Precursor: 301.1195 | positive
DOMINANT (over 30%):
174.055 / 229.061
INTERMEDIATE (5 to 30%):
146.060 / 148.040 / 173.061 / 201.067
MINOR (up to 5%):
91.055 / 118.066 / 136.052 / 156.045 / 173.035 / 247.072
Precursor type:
[M+H]+
Elemental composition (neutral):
C16H16N2O4
Mass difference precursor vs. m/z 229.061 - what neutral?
C4H8O
Q: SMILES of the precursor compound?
O=C(OCC1CC1)c1cc(-c2ccc3c(c2)OCCO3)n[nH]1
Which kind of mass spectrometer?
Bruker timsTOF Pro 2
Which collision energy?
40 eV
CCS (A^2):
177.8
